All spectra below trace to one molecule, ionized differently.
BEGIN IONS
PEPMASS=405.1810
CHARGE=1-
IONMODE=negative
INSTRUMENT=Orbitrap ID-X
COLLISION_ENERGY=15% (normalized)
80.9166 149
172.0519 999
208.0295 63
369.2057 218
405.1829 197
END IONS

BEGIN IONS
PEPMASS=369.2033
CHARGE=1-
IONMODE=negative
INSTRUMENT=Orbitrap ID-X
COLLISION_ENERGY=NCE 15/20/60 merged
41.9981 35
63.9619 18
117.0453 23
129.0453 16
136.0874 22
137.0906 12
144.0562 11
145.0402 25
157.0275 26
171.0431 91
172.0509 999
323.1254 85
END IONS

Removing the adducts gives 370.2116 from 405.1810 as [M+Cl]-; 370.2106 from 369.2033 as [M-H]-.
1. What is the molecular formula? C19H26N6O2
2. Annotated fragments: from the [M+Cl]- precursor, 369.2057 C19H25N6O2-, 172.0519 C9H6N3O-
3. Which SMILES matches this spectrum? C1(N2CCN(CC)C2=O)CCN(C(=O)Nc2ccc(C)c3cn[nH]c23)CC1
